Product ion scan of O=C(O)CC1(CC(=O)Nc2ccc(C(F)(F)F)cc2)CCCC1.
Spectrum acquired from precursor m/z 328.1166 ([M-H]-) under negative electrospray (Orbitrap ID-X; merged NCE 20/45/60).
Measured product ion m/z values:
[123.081,15%] C8H11O-; [160.037,87%] C7H5F3N-; [162.001,5%]; [167.071,8%] C9H11O3-; [284.126,47%] C15H17F3NO-; [328.117,100%] C16H17F3NO3-
